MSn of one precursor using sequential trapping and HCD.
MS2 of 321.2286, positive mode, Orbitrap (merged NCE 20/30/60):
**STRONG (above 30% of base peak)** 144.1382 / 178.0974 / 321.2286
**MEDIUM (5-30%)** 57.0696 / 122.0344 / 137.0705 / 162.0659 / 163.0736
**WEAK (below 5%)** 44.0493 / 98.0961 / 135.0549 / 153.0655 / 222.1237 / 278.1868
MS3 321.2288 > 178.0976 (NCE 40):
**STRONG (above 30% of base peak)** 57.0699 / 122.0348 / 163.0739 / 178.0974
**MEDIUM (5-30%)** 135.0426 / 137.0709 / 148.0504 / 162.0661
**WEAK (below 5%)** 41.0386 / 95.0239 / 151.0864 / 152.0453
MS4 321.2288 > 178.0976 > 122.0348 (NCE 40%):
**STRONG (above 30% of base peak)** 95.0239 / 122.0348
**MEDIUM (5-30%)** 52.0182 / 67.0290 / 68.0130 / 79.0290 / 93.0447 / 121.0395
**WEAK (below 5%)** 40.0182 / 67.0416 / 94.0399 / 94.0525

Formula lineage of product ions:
C17H29N4O2+ -(C8H17NO)-> C9H12N3O+ -(C4H8)-> C5H4N3O+
{"adduct": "[M+H]+", "formula": "C17H28N4O2", "smiles": "CCOCC1CCCN(C(=O)Nc2cnc(C(C)(C)C)nc2)C1"}
